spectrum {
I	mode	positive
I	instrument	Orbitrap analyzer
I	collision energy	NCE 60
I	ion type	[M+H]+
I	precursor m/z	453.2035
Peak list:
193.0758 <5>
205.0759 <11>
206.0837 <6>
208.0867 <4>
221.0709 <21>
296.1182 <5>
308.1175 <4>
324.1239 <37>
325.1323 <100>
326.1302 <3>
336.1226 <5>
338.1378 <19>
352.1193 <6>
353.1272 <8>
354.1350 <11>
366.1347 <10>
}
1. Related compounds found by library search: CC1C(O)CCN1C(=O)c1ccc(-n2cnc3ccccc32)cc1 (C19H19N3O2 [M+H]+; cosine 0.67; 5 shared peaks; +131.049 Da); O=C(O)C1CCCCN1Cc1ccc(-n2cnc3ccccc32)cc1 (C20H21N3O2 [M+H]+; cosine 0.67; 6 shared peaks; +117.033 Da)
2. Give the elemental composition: C26H24N6O2
3. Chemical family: Diazanaphthalenes / Benzodiazines
4. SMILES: CC(C)NC(=O)COc1cccc(-c2nc(Nc3ccc4[nH]ncc4c3)c3ccccc3n2)c1
